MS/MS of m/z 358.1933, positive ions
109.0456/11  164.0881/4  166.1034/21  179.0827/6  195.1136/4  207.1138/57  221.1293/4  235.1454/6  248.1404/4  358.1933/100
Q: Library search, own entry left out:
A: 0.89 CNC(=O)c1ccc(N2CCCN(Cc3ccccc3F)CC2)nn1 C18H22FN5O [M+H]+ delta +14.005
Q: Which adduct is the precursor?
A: [M+H]+
Q: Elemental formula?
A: C20H24FN3O2
Q: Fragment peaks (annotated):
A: 235.1454 C13H19N2O2+, 221.1293 C12H17N2O2+, 207.1138 C11H15N2O2+, 195.1136 C10H15N2O2+, 179.0827 C9H11N2O2+, 166.1034 C10H13FN+, 164.0881 C10H11FN+, 109.0456 C7H6F+
Q: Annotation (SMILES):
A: CCOC(=O)c1ccc(N2CCCN(Cc3ccc(F)cc3)CC2)nc1
Q: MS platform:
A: Bruker timsTOF Pro 2
Q: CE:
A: 20 eV
Q: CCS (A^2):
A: 185.0
